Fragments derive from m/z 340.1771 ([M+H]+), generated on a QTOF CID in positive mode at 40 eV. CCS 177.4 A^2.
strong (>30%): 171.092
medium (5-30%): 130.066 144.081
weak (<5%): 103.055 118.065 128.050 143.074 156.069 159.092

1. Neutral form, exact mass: 339.1695
2. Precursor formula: C18H22N5O2+
3. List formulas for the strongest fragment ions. 171.092 C11H11N2+
4. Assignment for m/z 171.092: C11H11N2+
5. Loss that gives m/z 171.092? C7H11N3O2
6. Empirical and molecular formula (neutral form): C18H21N5O2
7. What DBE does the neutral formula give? 11
8. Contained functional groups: tertiary amine, benzene ring, morpholine, pyrazole
9. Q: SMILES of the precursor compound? Cc1noc(C2COCCN2Cc2cn(-c3ccccc3)nc2C)n1
